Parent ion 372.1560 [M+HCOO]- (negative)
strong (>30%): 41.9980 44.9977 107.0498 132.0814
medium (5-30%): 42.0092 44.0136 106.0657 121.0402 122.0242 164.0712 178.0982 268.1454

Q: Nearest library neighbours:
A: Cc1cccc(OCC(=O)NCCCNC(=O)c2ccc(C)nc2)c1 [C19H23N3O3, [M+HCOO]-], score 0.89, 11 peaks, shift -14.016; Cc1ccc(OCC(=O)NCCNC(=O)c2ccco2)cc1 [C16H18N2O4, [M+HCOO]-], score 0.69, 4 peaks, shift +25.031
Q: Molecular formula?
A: C18H21N3O3
Q: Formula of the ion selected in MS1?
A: C19H22N3O5-
Q: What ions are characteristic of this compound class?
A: 41.9980 = cyanate
Q: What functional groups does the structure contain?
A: amide, benzene ring, pyridine
Q: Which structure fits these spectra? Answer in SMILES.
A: Cc1ccc(OCC(=O)NCCCNC(=O)c2cccnc2)cc1
Q: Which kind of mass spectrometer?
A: Orbitrap ID-X
Q: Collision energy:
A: 60% (normalized)
